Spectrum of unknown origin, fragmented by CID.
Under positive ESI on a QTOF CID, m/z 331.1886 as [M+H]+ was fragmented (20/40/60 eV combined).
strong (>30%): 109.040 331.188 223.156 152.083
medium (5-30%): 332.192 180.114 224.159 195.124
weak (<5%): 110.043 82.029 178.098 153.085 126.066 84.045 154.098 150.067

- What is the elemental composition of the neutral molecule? C16H22N6O2
- What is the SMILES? CCOc1cc(C)nc(N2CCN(C(=O)c3cn[nH]c3C)CC2)n1
